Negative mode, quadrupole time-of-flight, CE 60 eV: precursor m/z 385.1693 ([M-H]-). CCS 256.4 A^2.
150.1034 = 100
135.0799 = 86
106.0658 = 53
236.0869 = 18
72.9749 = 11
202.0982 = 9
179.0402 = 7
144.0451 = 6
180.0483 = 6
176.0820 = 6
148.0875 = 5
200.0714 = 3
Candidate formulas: C20H26N4O2S (-2.8 ppm), C11H28FN8O2PS (-3.1 ppm), C23H22N4O2 (+6.0 ppm), C25H23FN2O (-7.4 ppm), C16H19FN10O (+10.0 ppm); 91 CHNOPSFCl formulas within 10 ppm
Give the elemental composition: C20H26N4O2S
Fragment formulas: 236.0869 C11H14N3OS-, 150.1034 C8H12N3-, 106.0658 C7H8N-
What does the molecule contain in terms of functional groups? amide; thioether; benzene ring; pyrazole
SMILES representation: Cc1ccc(NC(=O)CSC(C)C(=O)Nc2c3c(nn2C)CCCC3)cc1
